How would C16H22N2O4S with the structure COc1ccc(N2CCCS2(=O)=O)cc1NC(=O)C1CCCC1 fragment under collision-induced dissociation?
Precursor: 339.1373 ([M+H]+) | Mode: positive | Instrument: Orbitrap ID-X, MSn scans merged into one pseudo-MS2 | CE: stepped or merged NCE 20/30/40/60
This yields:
data <- data.frame(masses = c(69.0695, 80.0494, 97.0644, 109.0521, 136.0630, 151.0864, 228.0564, 243.0798),
  heights = c(92, 19, 20, 21, 83, 22, 26, 100))
